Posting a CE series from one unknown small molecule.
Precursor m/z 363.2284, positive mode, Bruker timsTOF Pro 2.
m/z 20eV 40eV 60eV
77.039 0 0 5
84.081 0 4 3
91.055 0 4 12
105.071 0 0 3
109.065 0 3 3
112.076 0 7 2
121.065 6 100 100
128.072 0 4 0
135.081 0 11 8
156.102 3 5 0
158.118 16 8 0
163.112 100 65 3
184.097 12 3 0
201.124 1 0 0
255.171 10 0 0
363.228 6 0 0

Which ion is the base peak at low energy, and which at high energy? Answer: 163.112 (C11H15O+) and 121.065 (C8H9O+), respectively.
Identify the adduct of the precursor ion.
[M+H]+
Assigned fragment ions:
255.171 C13H23N2O3+, 184.097 C9H14NO3+, 163.112 C11H15O+, 158.118 C8H16NO2+, 121.065 C8H9O+, 91.055 C7H7+
What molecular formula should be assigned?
C20H30N2O4
In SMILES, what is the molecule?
CCOC(=O)C1CCN(C(=O)NC(c2ccc(OC)cc2)C(C)C)CC1
